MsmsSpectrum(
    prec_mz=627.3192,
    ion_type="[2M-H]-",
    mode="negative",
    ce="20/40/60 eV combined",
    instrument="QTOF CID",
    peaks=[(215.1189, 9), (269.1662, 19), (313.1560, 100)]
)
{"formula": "C18H22N2O3", "smiles": "CC(C)(C)c1ccc2cc(C(=O)N3CCC(C(=O)O)C3)[nH]c2c1"}
